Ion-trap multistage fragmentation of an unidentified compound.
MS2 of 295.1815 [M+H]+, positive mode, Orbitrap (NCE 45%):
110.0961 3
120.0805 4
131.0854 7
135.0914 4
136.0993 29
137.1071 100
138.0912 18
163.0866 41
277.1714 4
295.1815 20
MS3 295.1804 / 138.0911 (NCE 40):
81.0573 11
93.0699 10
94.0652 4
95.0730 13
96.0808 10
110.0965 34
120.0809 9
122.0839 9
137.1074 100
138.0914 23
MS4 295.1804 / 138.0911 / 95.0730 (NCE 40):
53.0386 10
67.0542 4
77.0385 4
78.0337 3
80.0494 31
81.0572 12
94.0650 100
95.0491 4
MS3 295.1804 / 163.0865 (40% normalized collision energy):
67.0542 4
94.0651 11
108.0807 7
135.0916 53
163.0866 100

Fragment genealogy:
C19H23N2O+, minus C10H12 gives C9H11N2O+
Which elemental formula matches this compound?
C19H22N2O
Q: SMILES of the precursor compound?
Cc1cc(C)c(NC(=O)C2CC2c2ccccc2C)c(C)n1
